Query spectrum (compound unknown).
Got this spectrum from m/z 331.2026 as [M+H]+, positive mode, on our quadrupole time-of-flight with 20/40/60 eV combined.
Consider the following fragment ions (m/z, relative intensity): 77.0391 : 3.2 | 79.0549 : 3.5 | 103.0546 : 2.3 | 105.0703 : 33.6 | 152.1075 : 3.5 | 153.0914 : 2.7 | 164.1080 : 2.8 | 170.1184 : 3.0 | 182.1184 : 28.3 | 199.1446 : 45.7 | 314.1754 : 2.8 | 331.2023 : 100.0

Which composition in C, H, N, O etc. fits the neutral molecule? C19H26N2O3. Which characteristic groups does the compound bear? amide, benzene ring, piperidine. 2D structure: Cc1ccc(CC(=O)N2CCC(C3OCCC3C(N)=O)CC2)cc1.
